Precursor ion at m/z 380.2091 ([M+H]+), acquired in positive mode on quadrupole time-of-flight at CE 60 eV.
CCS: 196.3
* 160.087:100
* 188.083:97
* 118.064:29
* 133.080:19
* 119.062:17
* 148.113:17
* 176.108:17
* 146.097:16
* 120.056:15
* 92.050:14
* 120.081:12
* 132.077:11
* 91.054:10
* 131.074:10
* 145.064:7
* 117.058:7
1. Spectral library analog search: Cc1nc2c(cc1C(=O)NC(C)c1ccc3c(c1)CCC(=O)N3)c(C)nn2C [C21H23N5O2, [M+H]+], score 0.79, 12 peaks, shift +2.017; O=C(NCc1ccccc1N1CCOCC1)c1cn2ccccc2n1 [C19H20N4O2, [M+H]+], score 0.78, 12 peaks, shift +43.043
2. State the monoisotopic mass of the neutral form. 379.2008
3. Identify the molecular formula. C21H25N5O2
4. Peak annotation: 188.083 C10H10N3O+; 160.087 C9H10N3+; 118.064 C8H8N+
5. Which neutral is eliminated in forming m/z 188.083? C11H16N2O
6. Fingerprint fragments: 91.054 = benzyl/tropylium
7. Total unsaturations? 12
8. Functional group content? amide, aniline nitrogen, benzene ring, pyridine, morpholine, pyrazole
9. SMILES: Cc1nc2c(cc1C(=O)NCc1ccccc1N1CCOCC1)c(C)nn2C
